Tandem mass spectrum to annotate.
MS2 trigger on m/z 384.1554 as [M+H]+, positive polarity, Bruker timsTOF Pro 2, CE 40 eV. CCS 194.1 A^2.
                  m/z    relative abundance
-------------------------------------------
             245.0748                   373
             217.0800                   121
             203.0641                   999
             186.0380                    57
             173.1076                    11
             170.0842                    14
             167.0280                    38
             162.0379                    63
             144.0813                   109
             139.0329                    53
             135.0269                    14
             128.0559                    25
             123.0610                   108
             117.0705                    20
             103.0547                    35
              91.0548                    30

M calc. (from [M+H]+): 384.1554 - 1.0073 = 383.1481 Da
At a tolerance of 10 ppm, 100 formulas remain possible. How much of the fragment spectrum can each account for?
C11H23FN7O5P -0.3 ppm, 100%
C18H23F2N3O2S +0.6 ppm, 100%
C19H27FNO2PS -0.8 ppm, 100%
C13H21N9O3S -1.8 ppm, 100%
C21H22FN3OS +3.6 ppm, 100%
The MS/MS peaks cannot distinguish C21H22FN3OS from C13H21N9O3S. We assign C21H22FN3OS (+3.6 ppm error, RDBE 12).
Fragment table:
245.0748 C13H13N2OS+, loss of C8H10FN
203.0641 C11H11N2S+, loss of C10H12FNO
167.0280 C7H7N2OS+, loss of C14H16FN
144.0813 C10H10N+, loss of C11H13FN2OS
139.0329 C6H7N2S+, loss of C15H16FNO
123.0610 C8H8F+, loss of C13H15N3OS
103.0547 C8H7+, loss of C13H16FN3OS
Compound: c1ccccc1Cc1nc(SCC(=O)NCCc2ccccc2F)[nH]c1C; Formula: C21H22FN3OS
